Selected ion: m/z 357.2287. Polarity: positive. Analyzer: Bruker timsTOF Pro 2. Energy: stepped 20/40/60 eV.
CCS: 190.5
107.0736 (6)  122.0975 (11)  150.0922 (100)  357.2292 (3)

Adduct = [M+H]+
Formula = C20H28N4O2
Smiles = CCc1nnc(C23CCCC2CN(Cc2c(C)cc(OC)nc2C)C3)o1
